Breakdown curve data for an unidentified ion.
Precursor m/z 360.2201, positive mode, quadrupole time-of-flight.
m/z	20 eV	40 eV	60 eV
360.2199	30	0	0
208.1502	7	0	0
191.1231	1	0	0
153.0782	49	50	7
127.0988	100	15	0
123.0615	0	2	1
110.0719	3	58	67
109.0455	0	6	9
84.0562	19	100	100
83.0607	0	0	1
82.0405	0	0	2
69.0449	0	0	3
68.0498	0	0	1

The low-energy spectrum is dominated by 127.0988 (C5H11N4+), the high-energy spectrum by 84.0562 (C3H6N3+).
1. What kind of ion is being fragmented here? [M+H]+
2. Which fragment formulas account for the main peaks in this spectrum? 153.0782 C6H9N4O+, 127.0988 C5H11N4+, 84.0562 C3H6N3+
3. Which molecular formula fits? C19H26FN5O
4. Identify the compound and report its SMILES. CC(NC(=O)NCC1(c2cccc(F)c2)CCCCC1)c1nncn1C
